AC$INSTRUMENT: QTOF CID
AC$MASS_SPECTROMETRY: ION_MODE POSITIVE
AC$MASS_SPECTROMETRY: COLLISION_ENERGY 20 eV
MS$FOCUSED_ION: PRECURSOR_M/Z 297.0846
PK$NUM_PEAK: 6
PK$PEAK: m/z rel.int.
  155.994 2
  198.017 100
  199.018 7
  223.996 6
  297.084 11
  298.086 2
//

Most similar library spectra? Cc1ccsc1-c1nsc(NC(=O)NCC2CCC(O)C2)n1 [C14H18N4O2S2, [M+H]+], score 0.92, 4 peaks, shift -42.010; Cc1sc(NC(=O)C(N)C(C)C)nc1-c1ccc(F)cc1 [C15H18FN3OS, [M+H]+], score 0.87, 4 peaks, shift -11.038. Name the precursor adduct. [M+H]+. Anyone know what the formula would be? C12H16N4OS2. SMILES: CCC(C)NC(=O)Nc1nc(-c2sccc2C)ns1.
